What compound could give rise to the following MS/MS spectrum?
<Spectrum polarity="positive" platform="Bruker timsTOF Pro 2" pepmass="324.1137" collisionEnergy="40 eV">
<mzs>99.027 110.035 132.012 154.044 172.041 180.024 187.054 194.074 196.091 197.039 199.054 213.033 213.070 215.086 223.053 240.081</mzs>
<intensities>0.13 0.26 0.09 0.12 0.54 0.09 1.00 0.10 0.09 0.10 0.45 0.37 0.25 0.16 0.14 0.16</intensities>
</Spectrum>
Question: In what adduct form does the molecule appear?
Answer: [M+H]+
Question: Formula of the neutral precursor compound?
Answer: C13H17N5O3S
Question: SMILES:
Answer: CCOC(=O)c1sc(NC(=O)c2n[nH]nc2C)nc1C(C)C
